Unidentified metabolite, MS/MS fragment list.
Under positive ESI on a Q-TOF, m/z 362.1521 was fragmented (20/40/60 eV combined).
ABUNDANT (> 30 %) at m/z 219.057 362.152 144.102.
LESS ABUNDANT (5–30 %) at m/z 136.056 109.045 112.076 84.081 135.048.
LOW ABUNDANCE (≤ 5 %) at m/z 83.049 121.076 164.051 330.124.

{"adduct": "[M+H]+", "neutral_mass": "361.1438", "precursor_ion": "C18H21FN3O4+", "fragments": "219.057 C11H8FN2O2+; 144.102 C7H14NO2+; 112.076 C6H10NO+; 109.045 C7H6F+; 84.081 C5H10N+; 83.049 C5H7O+", "diagnostic_ions": "109.045 = fluorobenzyl", "formula": "C18H20FN3O4", "smiles": "COC(=O)C1CN(C(=O)c2nn(-c3ccc(F)cc3C)cc2O)CC1C"}
